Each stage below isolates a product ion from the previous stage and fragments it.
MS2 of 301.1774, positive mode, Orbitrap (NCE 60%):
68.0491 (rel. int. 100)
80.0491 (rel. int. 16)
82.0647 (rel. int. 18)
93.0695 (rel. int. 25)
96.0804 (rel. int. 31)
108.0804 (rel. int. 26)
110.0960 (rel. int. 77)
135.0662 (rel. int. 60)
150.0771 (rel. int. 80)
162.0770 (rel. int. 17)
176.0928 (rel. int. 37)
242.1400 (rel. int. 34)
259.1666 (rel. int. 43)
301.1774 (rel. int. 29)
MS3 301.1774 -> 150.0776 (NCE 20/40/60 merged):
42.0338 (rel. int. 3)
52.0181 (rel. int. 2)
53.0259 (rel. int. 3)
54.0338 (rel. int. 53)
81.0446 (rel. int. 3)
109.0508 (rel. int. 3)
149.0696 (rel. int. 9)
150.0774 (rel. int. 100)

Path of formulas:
C15H21N6O+ -(C9H13NO)-> C6H8N5+
1. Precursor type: [M+H]+
2. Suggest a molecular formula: C15H20N6O
3. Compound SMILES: CC(=O)N1CC2CC(C)N(c3ccc4nnc(C)n4n3)C2C1
